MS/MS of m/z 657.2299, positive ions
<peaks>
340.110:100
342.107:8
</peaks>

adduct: [2M+Na]+
neutral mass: 317.1198
formula: C16H19N3O2S
precursor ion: C32H38N6NaO4S2+
instrument: Bruker timsTOF Pro 2
collision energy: 20/40/60 eV combined
ccs: 259.6
